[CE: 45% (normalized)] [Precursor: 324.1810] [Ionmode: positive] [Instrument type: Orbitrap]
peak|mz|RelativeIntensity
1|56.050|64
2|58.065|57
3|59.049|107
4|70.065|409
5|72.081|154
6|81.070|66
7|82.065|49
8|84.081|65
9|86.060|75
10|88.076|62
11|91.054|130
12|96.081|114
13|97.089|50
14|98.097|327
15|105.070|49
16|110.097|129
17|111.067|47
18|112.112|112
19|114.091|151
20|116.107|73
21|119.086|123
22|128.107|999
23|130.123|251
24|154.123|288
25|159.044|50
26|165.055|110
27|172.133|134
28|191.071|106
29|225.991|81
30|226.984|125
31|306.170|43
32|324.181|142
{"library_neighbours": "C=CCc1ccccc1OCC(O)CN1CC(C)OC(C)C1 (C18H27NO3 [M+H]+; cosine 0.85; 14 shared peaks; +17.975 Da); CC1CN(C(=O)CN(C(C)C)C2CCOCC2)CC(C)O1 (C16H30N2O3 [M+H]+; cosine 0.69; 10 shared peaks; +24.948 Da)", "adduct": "[M+H]+", "candidate_formulas": "C10H25N7O3S (-0.7 ppm), C13H21F4N5 (+1.3 ppm), C17H25NO5 (+1.4 ppm), C12H26ClN5O3 (+4.0 ppm); 12 CHNOPSFCl formulas within 5 ppm", "formula": "C17H25NO5", "smiles": "COC(=O)c1ccc(OCC(O)CN2CC(C)OC(C)C2)cc1"}
